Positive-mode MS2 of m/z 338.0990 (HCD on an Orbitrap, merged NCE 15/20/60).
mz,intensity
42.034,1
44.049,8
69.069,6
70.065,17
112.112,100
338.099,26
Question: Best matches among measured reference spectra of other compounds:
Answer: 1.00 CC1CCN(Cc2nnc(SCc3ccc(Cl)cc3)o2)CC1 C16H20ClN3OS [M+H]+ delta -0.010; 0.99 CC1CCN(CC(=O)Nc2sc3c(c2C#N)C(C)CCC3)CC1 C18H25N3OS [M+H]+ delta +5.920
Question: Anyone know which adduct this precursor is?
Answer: [M+H]+
Question: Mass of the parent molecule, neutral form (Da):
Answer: 337.0919
Question: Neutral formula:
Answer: C15H19N3O2S2
Question: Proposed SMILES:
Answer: CC1CCN(Cc2nnc(SCC(=O)c3cccs3)o2)CC1
